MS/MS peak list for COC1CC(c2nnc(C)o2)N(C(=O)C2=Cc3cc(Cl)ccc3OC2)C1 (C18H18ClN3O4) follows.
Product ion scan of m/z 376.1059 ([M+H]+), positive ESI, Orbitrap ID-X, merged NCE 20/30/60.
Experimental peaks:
(102.0464, 3)
(137.0152, 2)
(149.0152, 39)
(165.0102, 47)
(193.0050, 100)
(292.0736, 5)
(376.1054, 3)
